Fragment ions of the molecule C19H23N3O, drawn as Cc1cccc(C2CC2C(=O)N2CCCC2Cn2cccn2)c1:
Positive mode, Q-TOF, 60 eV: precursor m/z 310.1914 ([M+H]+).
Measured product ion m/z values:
84.081 [335][C5H10N+]  91.055 [770][C7H7+]  103.055 [43][C8H7+]  105.071 [74][C8H9+]  115.055 [937][C9H7+]  116.063 [666][C9H8+]  127.055 [22][C10H7+]  128.063 [73][C10H8+]  129.071 [191][C10H9+]  131.086 [438][C10H11+]  141.071 [549][C11H9+]  143.050 [25][C10H7O+]  144.058 [999][C8H6N3+]  158.074 [28][C9H8N3+]  159.081 [37][C11H11O+]
